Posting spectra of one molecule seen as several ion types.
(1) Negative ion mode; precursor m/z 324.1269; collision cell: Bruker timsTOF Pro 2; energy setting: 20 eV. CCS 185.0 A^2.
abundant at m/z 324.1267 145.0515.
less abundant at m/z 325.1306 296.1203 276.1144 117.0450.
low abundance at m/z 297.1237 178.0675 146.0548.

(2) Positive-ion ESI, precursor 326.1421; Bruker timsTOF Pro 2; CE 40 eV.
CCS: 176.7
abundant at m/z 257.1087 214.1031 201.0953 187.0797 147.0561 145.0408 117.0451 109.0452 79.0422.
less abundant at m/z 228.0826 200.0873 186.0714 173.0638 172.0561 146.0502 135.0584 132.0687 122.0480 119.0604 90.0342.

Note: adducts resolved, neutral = 325.1342 from 324.1269 as [M-H]-, 325.1348 from 326.1421 as [M+H]+.
Give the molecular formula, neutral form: C17H16FN5O
Dominant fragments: from the [M+H]+ precursor, 257.1087 C15H14FN2O+, 147.0561 C8H7N2O+, 145.0408 C8H5N2O+, 117.0451 C7H5N2+, 109.0452 C7H6F+
Inferred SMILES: O=C(NCCCc1cccc(F)c1)c1cncc(-n2ccnn2)c1
